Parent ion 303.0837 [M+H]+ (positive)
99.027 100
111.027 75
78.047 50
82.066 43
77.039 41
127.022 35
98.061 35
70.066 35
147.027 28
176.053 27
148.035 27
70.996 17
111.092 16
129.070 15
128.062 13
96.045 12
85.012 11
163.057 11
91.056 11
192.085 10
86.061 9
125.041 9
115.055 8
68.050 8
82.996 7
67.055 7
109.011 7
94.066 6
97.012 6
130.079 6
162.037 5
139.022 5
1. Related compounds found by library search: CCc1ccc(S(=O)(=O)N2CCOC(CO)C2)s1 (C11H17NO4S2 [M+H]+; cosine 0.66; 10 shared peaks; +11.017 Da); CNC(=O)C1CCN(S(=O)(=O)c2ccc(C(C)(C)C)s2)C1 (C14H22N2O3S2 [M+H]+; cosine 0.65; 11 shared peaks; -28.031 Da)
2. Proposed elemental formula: C12H18N2O3S2
3. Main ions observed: 111.027 C6H7S+; 99.027 C5H7S+; 98.061 C5H8NO+; 82.066 C5H8N+; 70.066 C4H8N+
4. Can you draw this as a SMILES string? CNC(=O)C1CCN(S(=O)(=O)c2sc(C)cc2C)C1
5. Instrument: Bruker timsTOF Pro 2
6. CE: 60 eV
7. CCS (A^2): 163.9
